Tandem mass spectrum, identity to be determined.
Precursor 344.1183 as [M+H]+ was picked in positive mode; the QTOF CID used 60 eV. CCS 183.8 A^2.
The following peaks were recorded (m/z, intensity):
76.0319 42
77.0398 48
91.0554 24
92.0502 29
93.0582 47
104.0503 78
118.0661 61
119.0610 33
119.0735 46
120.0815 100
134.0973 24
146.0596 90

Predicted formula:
C16H17N5O2S
Please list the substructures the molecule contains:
aniline nitrogen; sulfonamide; benzene ring
Proposed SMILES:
c1ccc(N(C(C)C)S(=O)(=O)c2cccc(-n3cnnn3)c2)cc1
Identify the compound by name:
N-phenyl-N-(propan-2-yl)-3-(1H-1,2,3,4-tetrazol-1-yl)benzene-1-sulfonamide
